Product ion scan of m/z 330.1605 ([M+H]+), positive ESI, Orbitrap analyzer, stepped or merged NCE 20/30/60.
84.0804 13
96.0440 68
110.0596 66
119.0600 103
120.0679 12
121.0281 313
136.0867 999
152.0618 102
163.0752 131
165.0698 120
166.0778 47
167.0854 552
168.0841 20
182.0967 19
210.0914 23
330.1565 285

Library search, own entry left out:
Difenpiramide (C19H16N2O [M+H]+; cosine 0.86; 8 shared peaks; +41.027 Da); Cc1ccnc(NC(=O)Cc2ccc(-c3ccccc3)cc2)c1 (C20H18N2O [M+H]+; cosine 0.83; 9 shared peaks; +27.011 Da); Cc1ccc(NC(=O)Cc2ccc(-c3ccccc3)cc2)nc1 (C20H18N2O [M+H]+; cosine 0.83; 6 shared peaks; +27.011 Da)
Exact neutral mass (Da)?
329.1528
Candidate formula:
C21H19N3O
Structure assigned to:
2,2-diphenyl-N'-[1-(2-pyridinyl)ethylidene]acetohydrazide
Proposed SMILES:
CC(=NNC(=O)C(c1ccccc1)c1ccccc1)c1ccccn1
